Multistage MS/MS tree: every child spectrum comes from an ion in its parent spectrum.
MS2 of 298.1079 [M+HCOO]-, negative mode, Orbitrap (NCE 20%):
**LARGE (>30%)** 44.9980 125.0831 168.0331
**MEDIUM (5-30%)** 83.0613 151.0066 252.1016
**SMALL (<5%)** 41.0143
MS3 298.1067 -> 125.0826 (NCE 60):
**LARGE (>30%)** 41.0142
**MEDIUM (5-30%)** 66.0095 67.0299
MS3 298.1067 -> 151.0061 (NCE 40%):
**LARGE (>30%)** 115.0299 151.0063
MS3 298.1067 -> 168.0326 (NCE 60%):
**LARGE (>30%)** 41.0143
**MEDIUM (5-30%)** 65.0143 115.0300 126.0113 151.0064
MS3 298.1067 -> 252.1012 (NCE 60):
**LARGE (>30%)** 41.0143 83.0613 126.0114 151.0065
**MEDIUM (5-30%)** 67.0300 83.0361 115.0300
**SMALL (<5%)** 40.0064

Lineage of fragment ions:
C12H17ClN5O2- -(C7H8ClNO2)-> C5H9N4-
C12H17ClN5O2- -(C5H13N3O2)-> C7H4ClN2-
C12H17ClN5O2- -(C5H10N2O2)-> C7H7ClN3-
C12H17ClN5O2- -(CH2O2)-> C11H15ClN5-
Formula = C11H16ClN5
Class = Organic nitrogen compounds > Organonitrogen compounds > Guanidines
Smiles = CC(C)N=C(N)N=C(N)Nc1ccc(Cl)cc1
Name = chlorguanide
